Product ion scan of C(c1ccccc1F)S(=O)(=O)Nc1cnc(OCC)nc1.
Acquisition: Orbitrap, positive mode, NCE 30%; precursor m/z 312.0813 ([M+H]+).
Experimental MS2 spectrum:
m/z 312.0815(0.11) "C13H15FN3O3S+", 284.0502(0.53) "C11H11FN3O3S+", 248.1196(0.05), 220.0882(0.70), 203.0616(0.03), 200.0818(0.03), 193.0772(0.04), 186.0332(0.11) "C6H8N3O2S+", 177.0823(0.06), 158.0019(0.44) "C4H4N3O2S+", 157.0761(0.04), 139.0740(0.62) "C6H9N3O+", 111.0427(0.39) "C4H5N3O+", 109.0448(1.00) "C7H6F+", 85.0396(0.06), 84.0555(0.03) "C3H6N3+".
